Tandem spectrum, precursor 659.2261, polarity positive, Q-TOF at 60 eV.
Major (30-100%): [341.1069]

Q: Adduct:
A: [2M+Na]+
Q: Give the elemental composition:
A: C17H16F2N2O2
